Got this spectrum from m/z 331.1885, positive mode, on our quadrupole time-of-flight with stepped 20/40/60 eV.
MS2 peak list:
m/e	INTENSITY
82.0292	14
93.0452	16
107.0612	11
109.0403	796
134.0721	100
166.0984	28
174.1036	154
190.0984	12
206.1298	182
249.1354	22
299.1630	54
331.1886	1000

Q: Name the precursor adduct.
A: [M+H]+
Q: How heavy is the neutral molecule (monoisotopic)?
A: 330.1804
Q: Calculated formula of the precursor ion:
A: C16H23N6O2+
Q: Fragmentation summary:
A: 299.1630 C15H19N6O+, 206.1298 C11H16N3O+, 174.1036 C10H12N3+, 134.0721 C7H8N3+, 109.0403 C5H5N2O+
Q: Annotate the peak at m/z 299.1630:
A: C15H19N6O+
Q: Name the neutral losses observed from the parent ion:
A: CH4O (methanol) to 299.1630
Q: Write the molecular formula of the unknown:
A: C16H22N6O2
Q: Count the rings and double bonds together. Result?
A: 9
Q: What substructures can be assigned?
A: amide, methoxy, pyrrolidine, pyrazole, pyrimidine
Q: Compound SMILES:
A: c1nn(C)cc1C(=O)NCC1CC(OC)CN1c1cc(C)ncn1
